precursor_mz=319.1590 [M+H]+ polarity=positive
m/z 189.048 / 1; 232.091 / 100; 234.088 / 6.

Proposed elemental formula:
C16H22N4OS
Q: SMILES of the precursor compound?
Cc1ccnc(N(C)CC(c2cccs2)N2CCOCC2)n1
Instrument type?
Bruker timsTOF Pro 2
CE:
20 eV
Collision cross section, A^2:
170.5
